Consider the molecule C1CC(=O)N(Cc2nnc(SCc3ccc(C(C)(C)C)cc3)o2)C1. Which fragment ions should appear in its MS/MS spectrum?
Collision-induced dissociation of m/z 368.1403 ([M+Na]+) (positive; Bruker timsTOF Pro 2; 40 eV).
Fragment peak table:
strong (>30%): 147.117
medium (5-30%): 132.094 105.070 119.085 117.071 107.087
weak (<5%): 368.145 121.051 130.080 221.025
